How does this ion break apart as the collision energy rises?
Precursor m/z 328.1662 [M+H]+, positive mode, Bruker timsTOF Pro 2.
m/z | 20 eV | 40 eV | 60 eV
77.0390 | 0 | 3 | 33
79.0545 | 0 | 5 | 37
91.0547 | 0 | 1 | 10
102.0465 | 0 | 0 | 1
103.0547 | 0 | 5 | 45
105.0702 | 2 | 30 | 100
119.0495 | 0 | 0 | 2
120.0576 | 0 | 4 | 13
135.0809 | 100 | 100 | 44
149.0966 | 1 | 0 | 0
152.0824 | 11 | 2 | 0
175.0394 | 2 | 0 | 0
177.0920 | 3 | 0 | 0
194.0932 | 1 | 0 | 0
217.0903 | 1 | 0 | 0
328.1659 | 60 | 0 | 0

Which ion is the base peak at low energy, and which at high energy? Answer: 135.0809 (C9H11O+) and 105.0702 (C8H9+), respectively.
formula	C18H21N3O3
smiles	CCCc1nc(-c2noc(CC(C)c3ccccc3OC)n2)co1
name	5-[2-(2-methoxyphenyl)propyl]-3-(2-propyl-1,3-oxazol-4-yl)-1,2,4-oxadiazole
